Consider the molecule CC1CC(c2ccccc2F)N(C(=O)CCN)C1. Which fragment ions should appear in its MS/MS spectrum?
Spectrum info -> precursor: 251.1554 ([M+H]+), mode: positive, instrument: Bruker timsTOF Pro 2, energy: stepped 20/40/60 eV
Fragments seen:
# mass Relative assignment
163.0921 100 C11H12F+
109.0451 61 C7H6F+
251.1558 59 C14H20FN2O+
135.0607 53 C9H8F+
234.1293 43 C14H17FNO+
180.1190 41 C11H15FN+
115.0546 18 C9H7+
123.0608 18 C8H8F+
CCS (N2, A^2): 156.9
